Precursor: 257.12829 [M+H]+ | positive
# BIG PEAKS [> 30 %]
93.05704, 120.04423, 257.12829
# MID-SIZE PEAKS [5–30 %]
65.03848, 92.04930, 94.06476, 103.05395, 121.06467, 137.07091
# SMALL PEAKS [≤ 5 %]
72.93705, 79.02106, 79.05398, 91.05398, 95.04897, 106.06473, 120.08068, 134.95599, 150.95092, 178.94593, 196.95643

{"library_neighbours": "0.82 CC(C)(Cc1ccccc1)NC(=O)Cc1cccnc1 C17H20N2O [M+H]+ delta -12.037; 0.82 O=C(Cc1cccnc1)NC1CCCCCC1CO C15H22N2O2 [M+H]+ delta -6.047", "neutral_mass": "256.1212", "formula": "C15H16N2O2", "fragments": "137.07091 C7H9N2O+, 121.06467 C8H9O+, 120.04423 C7H6NO+, 103.05395 C8H7+, 94.06476 C6H8N+, 93.05704 C6H7N+, 92.04930 C6H6N+", "smiles": "O=C(Cc1cccnc1)NC(CO)c1ccccc1", "instrument": "Orbitrap ID-X, MSn scans merged into one pseudo-MS2", "collision_energy": "NCE 15/20/40/60 merged"}
